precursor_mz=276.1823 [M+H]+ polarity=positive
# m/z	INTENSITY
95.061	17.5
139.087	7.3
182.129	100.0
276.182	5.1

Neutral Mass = 275.1746
Candidate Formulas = C14H21N5O (+1.5 ppm), C14H29NS2 (+3.2 ppm), C9H21F4N5 (+6.2 ppm); 7 CHNOPSFCl formulas within 10 ppm
Formula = C14H21N5O
Fragments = 182.129 C9H16N3O+, 139.087 C7H11N2O+, 95.061 C5H7N2+
Smiles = Cc1nnc(C2CCCN(Cc3c[nH]nc3C)C2C)o1
Instrument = Bruker timsTOF Pro 2
Collision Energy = 20 eV
Ccs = 164.3
